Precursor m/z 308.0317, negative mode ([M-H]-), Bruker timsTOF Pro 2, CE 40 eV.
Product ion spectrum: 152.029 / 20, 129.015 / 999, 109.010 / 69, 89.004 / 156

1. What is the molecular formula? C13H9F2N3O2S
2. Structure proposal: O=C(NCc1cn2ccsc2n1)c1c(O)cc(F)cc1F
3. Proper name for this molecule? 2,4-difluoro-6-hydroxy-N-({imidazo[2,1-b][1,3]thiazol-6-yl}methyl)benzamide
